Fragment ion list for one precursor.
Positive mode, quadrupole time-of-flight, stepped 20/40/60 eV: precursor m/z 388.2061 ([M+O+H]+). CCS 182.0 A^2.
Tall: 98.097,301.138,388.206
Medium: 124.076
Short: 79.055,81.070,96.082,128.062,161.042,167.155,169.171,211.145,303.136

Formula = C21H29N3OS
Smiles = O=C(NCCc1csc2ccccc12)N1CCCC(N2CCCC2)CC1
Name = N-[2-(1-benzothiophen-3-yl)ethyl]-4-(pyrrolidin-1-yl)azepane-1-carboxamide
